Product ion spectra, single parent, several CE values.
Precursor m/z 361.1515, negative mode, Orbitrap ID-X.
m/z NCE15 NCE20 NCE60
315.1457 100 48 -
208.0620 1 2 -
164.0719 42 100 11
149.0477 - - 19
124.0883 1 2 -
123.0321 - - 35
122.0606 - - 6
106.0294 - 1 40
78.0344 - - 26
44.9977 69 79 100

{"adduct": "[M+HCOO]-", "fragments": "315.1457 C16H19N4O3-, 164.0719 C9H10NO2-, 106.0294 C6H4NO-, 78.0344 C5H4N-", "formula": "C16H20N4O3", "smiles": "CCc1nn(C)cc1NC(=O)Nc1ccc2c(c1)OC(C)(C)O2", "name": "1-(2,2-dimethyl-1,3-dioxaindan-5-yl)-3-(3-ethyl-1-methyl-1H-pyrazol-4-yl)urea"}
